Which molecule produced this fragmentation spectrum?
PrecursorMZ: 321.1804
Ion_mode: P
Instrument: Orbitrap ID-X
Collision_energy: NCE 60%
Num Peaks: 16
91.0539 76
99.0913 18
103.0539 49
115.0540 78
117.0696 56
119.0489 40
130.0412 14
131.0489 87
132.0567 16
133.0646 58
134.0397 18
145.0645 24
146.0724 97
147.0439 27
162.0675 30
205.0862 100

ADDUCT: [M+H]+
FORMULA: C17H24N2O4
SMILES: C=CCc1cc(C(=O)NCCCC(=O)NC)cc(OC)c1OC
